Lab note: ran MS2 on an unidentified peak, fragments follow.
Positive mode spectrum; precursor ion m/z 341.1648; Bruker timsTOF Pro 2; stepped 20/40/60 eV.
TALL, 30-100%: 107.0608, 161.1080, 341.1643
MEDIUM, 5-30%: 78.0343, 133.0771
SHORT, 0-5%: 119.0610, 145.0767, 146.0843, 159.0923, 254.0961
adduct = [M+H]+
formula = C15H24N4O3S
name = N-methyl-N-[1-(pyridin-2-yl)piperidin-4-yl]morpholine-4-sulfonamide
smiles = CN(C1CCN(c2ccccn2)CC1)S(=O)(=O)N1CCOCC1
